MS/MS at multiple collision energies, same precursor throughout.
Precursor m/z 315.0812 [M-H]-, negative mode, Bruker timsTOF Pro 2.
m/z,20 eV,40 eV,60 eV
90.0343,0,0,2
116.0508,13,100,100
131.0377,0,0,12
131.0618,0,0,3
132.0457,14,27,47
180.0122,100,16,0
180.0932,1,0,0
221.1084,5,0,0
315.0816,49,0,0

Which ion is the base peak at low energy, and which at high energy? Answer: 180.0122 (C8H6NO2S-) and 116.0508 (C8H6N-), respectively.
FRAGMENTS: 180.0122 C8H6NO2S-; 116.0508 C8H6N-
FORMULA: C16H16N2O3S
SMILES: Cc1cc(C#N)ccc1S(=O)(=O)NC(CO)c1ccccc1
